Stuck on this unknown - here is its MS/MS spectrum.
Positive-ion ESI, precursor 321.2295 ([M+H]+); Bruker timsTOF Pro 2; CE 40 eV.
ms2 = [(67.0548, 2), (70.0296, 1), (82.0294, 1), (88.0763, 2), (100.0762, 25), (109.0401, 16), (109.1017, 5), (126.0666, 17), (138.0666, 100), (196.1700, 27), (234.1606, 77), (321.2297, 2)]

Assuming [M+H]+, what neutral mass results? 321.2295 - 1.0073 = 320.2222 Da.
For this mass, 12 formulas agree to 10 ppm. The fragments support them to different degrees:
C15H33N2O3P -2.0 ppm, 94%
C16H33ClN2O2 -2.6 ppm, 75%
C17H28N4O2 +3.1 ppm, 100%
C12H29ClN8 +5.8 ppm, 93%
Highest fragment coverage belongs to C17H28N4O2, which deviates by +3.1 ppm and has RDBE 6.
Breaking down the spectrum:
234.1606 C13H20N3O+, loss of morpholine (C4H9NO)
196.1700 C12H22NO+, loss of C5H7N3O
138.0666 C6H8N3O+, loss of C11H21NO
126.0666 C5H8N3O+, loss of C12H21NO
109.1017 C8H13+, loss of C9H16N4O2
109.0401 C5H5N2O+, loss of C12H24N2O
100.0762 C5H10NO+, loss of C12H19N3O; methylene-morpholinium
Possible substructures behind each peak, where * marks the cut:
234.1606 *CC1(CNc2nccc(OC)n2)CCCCC1
196.1700 *CC1(CN2CCOCC2)CCCCC1
138.0666 *CNc1nccc(OC)n1
126.0666 *Nc1nccc(OC)n1
So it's COc1ccnc(NCC2(CN3CCOCC3)CCCCC2)n1, which fits C17H28N4O2.
